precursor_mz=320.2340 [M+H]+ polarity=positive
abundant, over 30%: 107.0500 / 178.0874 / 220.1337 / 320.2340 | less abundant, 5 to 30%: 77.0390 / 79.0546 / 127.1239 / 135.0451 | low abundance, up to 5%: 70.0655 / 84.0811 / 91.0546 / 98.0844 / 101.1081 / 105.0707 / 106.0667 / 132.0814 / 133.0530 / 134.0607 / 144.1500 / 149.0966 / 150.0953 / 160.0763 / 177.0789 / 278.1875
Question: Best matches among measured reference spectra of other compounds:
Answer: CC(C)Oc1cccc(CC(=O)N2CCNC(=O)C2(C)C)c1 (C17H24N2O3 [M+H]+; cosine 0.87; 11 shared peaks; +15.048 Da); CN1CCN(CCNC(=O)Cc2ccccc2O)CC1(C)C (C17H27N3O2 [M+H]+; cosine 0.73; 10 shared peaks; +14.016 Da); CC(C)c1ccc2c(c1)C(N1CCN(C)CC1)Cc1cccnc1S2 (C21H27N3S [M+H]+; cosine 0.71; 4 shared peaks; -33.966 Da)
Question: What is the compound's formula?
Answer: C18H29N3O2
Question: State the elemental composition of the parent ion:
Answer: C18H30N3O2+
Question: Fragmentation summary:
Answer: 220.1337 C13H18NO2+, 178.0874 C10H12NO2+, 107.0500 C7H7O+
Question: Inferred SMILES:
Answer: CC(C)Oc1ccccc1CC(=O)NCCN1CCN(C)CC1
Question: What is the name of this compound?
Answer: N-[2-(4-methylpiperazin-1-yl)ethyl]-2-[2-(propan-2-yloxy)phenyl]acetamide
Question: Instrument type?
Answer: Bruker timsTOF Pro 2
Question: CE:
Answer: 20/40/60 eV combined
Question: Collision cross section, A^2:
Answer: 179.2
